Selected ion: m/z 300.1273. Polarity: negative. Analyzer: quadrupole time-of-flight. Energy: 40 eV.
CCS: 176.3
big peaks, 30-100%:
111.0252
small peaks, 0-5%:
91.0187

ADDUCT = [M-H]-
FORMULA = C15H16FN5O
PRECURSOR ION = C15H15FN5O-
FRAGMENTS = 111.0252 C6H4FO-, 91.0187 C6H3O-
SMILES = C(Nc1cc(C)nc2ncnn12)C(C)Oc1cccc(F)c1
